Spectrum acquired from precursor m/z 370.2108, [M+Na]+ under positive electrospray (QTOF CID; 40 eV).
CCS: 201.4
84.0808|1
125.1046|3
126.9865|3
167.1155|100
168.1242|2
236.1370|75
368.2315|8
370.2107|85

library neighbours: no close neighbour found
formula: C19H29N3O3
rdbe: 7
smiles: C1(c2cccc(OC)c2)CC(NC(=O)N(CCNC(C)=O)C(C)C)C1
